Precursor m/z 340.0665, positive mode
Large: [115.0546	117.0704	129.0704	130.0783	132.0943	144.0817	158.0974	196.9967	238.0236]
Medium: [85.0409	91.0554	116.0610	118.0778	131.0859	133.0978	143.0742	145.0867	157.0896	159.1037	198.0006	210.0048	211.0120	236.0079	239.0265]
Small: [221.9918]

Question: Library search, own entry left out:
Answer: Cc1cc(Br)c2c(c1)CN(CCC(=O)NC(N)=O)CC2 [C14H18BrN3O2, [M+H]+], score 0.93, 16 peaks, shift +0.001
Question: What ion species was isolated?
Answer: [M+H]+
Question: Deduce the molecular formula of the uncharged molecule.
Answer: C14H18BrN3O2
Question: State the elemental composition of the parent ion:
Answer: C14H19BrN3O2+
Question: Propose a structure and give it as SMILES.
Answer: c1c(Br)c(C)cc2c1CN(CC(=O)NC(=O)NC)CC2
Question: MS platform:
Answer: Bruker timsTOF Pro 2
Question: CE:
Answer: 60 eV
Question: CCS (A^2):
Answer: 173.6
